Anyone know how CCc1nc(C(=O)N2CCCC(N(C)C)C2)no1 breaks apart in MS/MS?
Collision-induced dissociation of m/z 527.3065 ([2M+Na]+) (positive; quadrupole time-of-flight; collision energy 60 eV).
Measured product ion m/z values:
Product m/z	70.0653	72.0447	84.0824	95.0732	98.0974	112.0996	127.1238	131.0575	155.1172	275.1489
rel. int.	177	287	81	69	123	117	919	66	664	1000
CCS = 232.5
